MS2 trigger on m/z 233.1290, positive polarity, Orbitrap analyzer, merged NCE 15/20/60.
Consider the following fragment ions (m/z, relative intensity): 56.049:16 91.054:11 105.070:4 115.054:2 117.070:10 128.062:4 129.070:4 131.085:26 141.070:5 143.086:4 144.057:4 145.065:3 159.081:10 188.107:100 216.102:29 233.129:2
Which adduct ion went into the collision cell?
[M+H]+
Losses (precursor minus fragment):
H3N (ammonia) to 216.102; CH3NO (formamide (or NH3 + CO)) to 188.107
Based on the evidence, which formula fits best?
C13H16N2O2
Tentative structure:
CC1C(c2ccccc2)CC(=O)N1CC(N)=O
Name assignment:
E1R
